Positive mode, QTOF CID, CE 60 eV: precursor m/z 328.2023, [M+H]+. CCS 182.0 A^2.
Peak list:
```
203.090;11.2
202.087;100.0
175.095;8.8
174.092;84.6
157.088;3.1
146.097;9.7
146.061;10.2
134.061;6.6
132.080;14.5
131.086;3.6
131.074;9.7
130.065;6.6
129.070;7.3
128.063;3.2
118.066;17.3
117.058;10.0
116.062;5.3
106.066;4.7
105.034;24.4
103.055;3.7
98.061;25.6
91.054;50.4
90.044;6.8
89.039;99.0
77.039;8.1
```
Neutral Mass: 327.1947
Fragments: 202.087 C12H12NO2+; 174.092 C11H12NO+; 89.039 C7H5+
Formula: C19H25N3O2
Groups: amide; lactam; secondary amine; benzene ring; piperidine; pyrrolidine
Smiles: O=C1CCCN1Cc1ccc(C(=O)N2CCCC3CNCC32)cc1
